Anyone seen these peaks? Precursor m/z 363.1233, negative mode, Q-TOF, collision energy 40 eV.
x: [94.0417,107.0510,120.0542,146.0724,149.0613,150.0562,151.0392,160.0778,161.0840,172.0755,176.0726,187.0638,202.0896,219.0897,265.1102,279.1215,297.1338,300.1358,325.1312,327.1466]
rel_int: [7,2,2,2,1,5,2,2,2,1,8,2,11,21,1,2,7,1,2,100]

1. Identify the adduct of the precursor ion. [M+Cl]-
2. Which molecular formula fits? C17H20N4O3
3. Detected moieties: amide; alcohol; benzene ring; pyrimidine
4. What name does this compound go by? 3-(hydroxymethyl)-N-[(3S,4S)-3-[(pyrimidin-4-yl)amino]oxan-4-yl]benzamide
5. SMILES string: O=C(NC1CCOCC1Nc1ccncn1)c1cccc(CO)c1
